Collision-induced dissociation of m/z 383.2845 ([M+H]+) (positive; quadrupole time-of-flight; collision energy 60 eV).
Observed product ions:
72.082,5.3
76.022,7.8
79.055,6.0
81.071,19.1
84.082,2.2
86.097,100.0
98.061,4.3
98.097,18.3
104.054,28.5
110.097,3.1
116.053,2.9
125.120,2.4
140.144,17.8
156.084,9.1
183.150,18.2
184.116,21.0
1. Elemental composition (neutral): C20H38N4OS
2. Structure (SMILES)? CC(C)(CNC(=O)NCC1(N2CCSCC2)CCCC1)N1CCCCC1
3. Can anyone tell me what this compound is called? 1-[2-methyl-2-(piperidin-1-yl)propyl]-3-{[1-(thiomorpholin-4-yl)cyclopentyl]methyl}urea
